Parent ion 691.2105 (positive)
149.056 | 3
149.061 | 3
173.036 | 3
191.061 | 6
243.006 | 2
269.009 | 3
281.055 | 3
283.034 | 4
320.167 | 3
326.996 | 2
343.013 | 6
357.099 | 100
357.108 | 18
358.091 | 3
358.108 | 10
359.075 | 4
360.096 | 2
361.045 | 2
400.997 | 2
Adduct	[2M+Na]+
Formula	C15H18N4O3S
Groups	amide, piperidine, thiazole, pyrimidine
Smiles	Cn1c(=O)ccn(CC(=O)N2CCCCC2c2nccs2)c1=O
Instrument	Bruker timsTOF Pro 2
Collision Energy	60 eV
Ccs	240.8
